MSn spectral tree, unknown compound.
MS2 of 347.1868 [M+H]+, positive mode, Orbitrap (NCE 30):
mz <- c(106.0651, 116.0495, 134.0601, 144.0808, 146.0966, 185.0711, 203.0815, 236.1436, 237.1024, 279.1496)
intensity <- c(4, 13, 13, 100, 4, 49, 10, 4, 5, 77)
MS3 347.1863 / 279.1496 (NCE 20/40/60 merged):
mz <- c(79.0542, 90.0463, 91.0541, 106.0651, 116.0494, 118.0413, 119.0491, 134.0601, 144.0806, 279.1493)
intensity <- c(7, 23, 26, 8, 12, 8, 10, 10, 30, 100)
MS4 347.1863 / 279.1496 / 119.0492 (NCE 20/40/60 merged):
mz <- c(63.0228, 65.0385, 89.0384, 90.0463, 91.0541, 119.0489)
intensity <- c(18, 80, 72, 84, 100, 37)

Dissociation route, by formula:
C21H23N4O+, minus C3H4N2 gives C18H19N2O+, minus C10H12N2 gives C8H7O+
Question: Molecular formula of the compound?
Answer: C21H22N4O
Question: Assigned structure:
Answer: CC(C)c1ccc(C=NNC(=O)c2cccc(Cn3cccn3)c2)cc1
